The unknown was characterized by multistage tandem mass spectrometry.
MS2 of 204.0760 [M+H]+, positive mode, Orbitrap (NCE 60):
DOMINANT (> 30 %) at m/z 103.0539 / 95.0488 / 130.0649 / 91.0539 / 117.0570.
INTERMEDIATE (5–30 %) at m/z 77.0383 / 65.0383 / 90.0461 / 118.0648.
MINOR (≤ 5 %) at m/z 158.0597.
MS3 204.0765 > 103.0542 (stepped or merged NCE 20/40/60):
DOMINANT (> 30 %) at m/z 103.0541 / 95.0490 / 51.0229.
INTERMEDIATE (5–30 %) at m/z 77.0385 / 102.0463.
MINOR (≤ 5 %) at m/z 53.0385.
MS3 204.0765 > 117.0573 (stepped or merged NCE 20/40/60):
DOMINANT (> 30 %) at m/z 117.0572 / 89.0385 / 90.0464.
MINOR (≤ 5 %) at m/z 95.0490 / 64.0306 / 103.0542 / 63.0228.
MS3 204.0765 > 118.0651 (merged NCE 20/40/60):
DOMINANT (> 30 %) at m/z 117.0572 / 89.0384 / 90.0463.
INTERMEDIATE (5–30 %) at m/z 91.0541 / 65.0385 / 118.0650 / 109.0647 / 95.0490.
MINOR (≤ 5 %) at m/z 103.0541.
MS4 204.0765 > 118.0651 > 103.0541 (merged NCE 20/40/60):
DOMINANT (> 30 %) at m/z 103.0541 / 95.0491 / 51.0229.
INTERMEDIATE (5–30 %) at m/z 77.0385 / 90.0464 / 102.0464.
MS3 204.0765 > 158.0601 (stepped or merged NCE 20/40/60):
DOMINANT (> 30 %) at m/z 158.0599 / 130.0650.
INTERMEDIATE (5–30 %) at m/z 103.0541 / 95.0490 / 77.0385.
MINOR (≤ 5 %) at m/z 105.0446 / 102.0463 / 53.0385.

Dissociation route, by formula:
C10H10N3O2+ -(H2N2O)-> C10H8NO+
Formula: C10H9N3O2
Proposed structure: Cc1ccc(-n2cc(C(=O)O)nn2)cc1
Any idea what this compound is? 1-(4-methylphenyl)-1H-1,2,3-triazole-4-carboxylic acid
